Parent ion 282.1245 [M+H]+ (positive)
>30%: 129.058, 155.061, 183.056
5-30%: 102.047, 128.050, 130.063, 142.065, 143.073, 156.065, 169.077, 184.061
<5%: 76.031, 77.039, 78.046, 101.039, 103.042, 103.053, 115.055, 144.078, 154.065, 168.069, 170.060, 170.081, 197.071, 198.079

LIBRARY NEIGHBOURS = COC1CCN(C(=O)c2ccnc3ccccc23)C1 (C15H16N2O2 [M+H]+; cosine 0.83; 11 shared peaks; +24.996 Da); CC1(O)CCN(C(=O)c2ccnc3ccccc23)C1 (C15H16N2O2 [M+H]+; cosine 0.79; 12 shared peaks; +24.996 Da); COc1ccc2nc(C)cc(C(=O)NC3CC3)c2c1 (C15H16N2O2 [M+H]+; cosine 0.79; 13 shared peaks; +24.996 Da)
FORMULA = C16H15N3O2
PRECURSOR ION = C16H16N3O2+
FRAGMENTS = 183.056 C11H7N2O+; 169.077 C11H9N2+; 168.069 C11H8N2+; 155.061 C10H7N2+; 129.058 C9H7N+; 128.050 C9H6N+
SMILES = Cc1noc(C)c1N(C)C(=O)c1cccc2ncccc12
INSTRUMENT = Bruker timsTOF Pro 2
COLLISION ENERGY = 60 eV
CCS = 164.1
